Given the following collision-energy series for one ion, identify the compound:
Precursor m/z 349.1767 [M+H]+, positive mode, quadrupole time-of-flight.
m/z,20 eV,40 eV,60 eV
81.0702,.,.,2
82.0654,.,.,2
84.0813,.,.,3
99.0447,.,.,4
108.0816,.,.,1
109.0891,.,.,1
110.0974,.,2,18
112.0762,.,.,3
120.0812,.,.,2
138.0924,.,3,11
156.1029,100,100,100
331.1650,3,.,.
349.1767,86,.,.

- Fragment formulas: 156.1029 C8H14NO2+, 138.0924 C8H12NO+, 110.0974 C7H12N+
- What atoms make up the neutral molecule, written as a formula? C18H24N2O5
- Propose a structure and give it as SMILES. c1(NC(=O)C(C)N2CCC(C(=O)O)CC2)ccc2c(c1)OCCCO2
